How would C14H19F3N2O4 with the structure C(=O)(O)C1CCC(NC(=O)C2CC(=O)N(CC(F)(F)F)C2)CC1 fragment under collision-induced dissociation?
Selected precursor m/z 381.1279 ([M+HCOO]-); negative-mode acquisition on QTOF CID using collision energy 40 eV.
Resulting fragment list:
98.024/100 [C4H4NO2-]|335.125/59 [C14H18F3N2O4-]|189.049/58 [C7H7F2N2O2-]|180.104/40|315.117/36|125.060/14 [C7H9O2-]|125.063/13|224.090/11|315.111/10|169.042/9 [C7H6FN2O2-]|144.027/8 [C6H4F2NO-]|178.089/8
Collision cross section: 183.4
